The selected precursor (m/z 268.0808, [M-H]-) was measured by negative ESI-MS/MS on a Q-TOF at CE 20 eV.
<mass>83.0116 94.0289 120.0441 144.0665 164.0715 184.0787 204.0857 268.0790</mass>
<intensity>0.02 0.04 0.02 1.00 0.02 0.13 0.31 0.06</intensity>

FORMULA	C10H14F3NO4
GROUPS	carboxylic acid, amide, morpholine, trifluoromethyl
SMILES	C1CN(C(=O)CCC(F)(F)F)C(CC(=O)O)CO1
